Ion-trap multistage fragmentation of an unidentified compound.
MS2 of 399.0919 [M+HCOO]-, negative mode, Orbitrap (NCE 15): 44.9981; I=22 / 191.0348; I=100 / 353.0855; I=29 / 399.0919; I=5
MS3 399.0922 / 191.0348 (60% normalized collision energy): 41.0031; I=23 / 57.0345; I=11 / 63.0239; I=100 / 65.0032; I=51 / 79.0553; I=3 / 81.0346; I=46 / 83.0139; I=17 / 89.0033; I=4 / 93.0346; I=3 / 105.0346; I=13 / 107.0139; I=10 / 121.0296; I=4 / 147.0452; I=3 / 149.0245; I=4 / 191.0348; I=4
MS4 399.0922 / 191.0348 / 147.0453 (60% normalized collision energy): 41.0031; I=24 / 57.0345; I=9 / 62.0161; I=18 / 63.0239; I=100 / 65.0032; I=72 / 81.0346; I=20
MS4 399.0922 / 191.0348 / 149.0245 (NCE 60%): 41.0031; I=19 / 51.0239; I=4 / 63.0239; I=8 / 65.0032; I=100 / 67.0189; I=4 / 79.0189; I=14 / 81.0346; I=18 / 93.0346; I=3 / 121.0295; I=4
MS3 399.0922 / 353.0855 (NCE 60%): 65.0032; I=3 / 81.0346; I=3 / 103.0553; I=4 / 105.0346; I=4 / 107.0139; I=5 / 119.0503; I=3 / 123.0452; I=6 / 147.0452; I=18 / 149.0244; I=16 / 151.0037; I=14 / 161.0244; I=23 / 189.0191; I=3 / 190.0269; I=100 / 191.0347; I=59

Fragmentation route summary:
C17H19O11-, minus C7H12O7 gives C10H7O4-, minus CO2 gives C9H7O2-
C17H19O11-, minus C7H12O7 gives C10H7O4-, minus C2H2O gives C8H5O3-
C17H19O11-, minus CH2O2 gives C16H17O9-
1. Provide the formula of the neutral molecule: C16H18O9
2. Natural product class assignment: Polyketides / Chromanes
3. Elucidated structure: Cc1cc(=O)c2c(O)cc(OC3OC(CO)C(O)C(O)C3O)cc2o1
4. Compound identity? Undulatoside A
5. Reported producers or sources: Sinoadina racemosa, Pancratium biflorum, Helichrysum arenarium
